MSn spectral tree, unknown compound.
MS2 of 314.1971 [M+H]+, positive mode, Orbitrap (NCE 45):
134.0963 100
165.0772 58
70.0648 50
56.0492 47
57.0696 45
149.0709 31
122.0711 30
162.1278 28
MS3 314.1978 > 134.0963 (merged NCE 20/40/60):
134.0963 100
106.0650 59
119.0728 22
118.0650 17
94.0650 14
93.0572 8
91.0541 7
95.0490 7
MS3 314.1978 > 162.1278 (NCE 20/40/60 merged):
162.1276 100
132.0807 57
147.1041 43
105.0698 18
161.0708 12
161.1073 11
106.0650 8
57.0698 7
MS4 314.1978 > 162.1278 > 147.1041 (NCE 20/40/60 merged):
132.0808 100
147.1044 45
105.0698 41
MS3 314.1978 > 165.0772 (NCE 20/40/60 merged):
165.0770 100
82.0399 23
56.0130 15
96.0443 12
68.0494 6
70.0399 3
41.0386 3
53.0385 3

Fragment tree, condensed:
C17H24N5O+ -(C8H12N4O)-> C9H12N+
C17H24N5O+ -(C10H15N)-> C7H9N4O+
1. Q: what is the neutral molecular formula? C17H23N5O
2. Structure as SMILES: CC(C)(C)c1ccc(NC(=O)N2CC(Cn3ccnn3)C2)cc1
